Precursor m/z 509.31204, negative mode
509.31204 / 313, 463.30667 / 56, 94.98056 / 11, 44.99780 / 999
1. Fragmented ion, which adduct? [M+HCOO]-
2. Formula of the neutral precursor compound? C27H44O6
3. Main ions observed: 463.30667 C27H43O6-
4. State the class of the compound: Lipids and lipid-like molecules / Steroids and steroid derivatives
5. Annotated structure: CC(C)CCC(O)C(C)(O)C1CCC2(O)C3=CC(=O)C4CC(O)C(O)CC4(C)C3CCC12C
6. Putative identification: Ponasterone A
7. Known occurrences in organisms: Taxus cuspidata, Taxus brevifolia, Pteridium aquilinum, Taxus wallichiana, among others
8. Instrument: Orbitrap ID-X
9. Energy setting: 20% (normalized)
